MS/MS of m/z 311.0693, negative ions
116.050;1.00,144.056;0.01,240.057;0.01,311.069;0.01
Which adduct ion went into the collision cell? [M-H]-
Possible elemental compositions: C10H14F2N2O7 (-1.1 ppm), C12H19F2O3PS (+1.7 ppm), C16H13ClN4O (-3.9 ppm), C7H14F2N8S2 (+4.8 ppm); 37 CHNOPSFCl formulas within 5 ppm
Formula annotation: C16H13ClN4O
Write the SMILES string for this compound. Cc1ccc(NC(=O)c2n[nH]nc2-c2ccccc2)cc1Cl
MS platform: Orbitrap ID-X
Collision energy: NCE 45
